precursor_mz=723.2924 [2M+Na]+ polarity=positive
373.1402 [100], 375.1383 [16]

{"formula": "C17H23ClN4O2", "fragments": "373.1402 C17H23ClN4NaO2+", "instrument": "Bruker timsTOF Pro 2", "collision_energy": "20/40/60 eV combined", "ccs": "252.4"}
